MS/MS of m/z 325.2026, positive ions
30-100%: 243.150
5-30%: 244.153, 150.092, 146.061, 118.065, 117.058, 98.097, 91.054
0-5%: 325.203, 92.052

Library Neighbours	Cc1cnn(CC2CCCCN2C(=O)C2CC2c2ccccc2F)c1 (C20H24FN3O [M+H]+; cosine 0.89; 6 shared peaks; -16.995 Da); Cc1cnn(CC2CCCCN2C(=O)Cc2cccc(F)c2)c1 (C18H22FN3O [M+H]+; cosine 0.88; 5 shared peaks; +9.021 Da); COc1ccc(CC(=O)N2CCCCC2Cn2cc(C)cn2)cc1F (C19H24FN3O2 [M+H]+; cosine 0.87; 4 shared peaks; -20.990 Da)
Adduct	[M+H]+
Formula	C19H24N4O
Fragments	243.150 C15H19N2O+; 146.061 C9H8NO+; 118.065 C8H8N+; 98.097 C6H12N+; 91.054 C7H7+
Smiles	Cc1cnn(CC2CCCCN2C(=O)C2CC2c2cccnc2)c1
Instrument	Bruker timsTOF Pro 2
Collision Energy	20/40/60 eV combined
Ccs	184.1
